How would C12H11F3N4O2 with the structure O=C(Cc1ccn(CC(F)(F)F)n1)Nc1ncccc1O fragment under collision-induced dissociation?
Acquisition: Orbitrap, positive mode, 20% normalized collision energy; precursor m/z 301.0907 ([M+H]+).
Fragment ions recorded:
- SMALL PEAKS [≤ 5 %]: 181.058
- MID-SIZE PEAKS [5–30 %]: 283.080
- BIG PEAKS [> 30 %]: 301.091	111.055
